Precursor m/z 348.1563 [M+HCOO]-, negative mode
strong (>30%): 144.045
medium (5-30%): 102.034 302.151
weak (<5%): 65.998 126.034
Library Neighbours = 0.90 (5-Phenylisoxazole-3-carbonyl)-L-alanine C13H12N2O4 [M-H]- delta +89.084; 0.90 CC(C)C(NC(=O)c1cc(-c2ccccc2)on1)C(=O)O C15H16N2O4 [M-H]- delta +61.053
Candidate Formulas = C16H21N3O3 (-0.6 ppm), C13H22FN3O4 (-4.4 ppm), C14H20F3N3O (+7.4 ppm), C10H23F2N3O5 (-8.2 ppm); 22 CHNOPSFCl formulas within 10 ppm
Formula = C16H21N3O3
Fragments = 302.151 C16H20N3O3-; 144.045 C9H6NO-
Groups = alcohol; urea; benzene ring
Smiles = CC(C)C(CO)NC(=O)NCc1cc(-c2ccccc2)on1
Instrument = Bruker timsTOF Pro 2
Collision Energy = 20/40/60 eV combined
Ccs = 185.7
